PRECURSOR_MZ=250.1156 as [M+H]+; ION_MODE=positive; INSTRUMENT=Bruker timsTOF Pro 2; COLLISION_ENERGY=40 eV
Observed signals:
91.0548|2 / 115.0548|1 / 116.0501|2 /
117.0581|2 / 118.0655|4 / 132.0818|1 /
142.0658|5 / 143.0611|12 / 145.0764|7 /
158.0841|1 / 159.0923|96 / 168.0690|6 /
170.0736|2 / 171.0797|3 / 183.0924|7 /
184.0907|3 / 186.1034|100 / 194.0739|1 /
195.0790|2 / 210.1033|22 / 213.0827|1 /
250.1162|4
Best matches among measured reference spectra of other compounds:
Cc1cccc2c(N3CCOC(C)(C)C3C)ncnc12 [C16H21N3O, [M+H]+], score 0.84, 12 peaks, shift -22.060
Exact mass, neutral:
249.1078
Anyone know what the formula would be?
C13H13F2N3
Q: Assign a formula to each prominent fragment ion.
210.1033 C13H12N3+; 186.1034 C11H12N3+; 183.0924 C12H11N2+; 145.0764 C9H9N2+; 143.0611 C9H7N2+
SMILES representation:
Cc1ccc2ncnc(NC3CC(F)(F)C3)c2c1
